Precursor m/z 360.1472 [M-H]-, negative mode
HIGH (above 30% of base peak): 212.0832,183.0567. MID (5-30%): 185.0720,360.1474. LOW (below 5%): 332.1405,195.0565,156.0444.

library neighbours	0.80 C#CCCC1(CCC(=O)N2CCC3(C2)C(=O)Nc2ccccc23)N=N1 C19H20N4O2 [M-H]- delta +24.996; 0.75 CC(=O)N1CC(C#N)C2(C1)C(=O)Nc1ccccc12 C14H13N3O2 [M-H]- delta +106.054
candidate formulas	C14H24ClF4N3O (+0.2 ppm), C20H19N5O2 (+1.7 ppm), C17H23N5O2S (-7.7 ppm), C14H24ClN5O4 (+7.7 ppm), C17H29ClNO3P (-8.0 ppm); 65 CHNOPSFCl formulas within 10 ppm
formula	C20H19N5O2
smiles	O=C1Nc2ccccc2C12CN(C(=O)CCC1(CCC#C)N=N1)CC2C#N
instrument	Bruker timsTOF Pro 2
collision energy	20 eV
ccs	186.2
